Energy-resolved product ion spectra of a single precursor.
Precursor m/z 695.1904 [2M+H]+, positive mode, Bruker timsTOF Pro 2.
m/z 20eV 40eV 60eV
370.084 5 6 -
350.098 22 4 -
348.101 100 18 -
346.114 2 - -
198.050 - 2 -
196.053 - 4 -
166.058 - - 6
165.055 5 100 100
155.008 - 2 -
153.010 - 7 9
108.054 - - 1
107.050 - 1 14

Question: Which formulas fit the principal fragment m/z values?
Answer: 165.055 C9H9O3+; 107.050 C7H7O+
Question: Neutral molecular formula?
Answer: C18H18ClNO4
Question: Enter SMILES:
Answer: c1cc(CN(C)C(=O)c2ccc(C)c(Cl)c2)ccc1OCC(=O)O
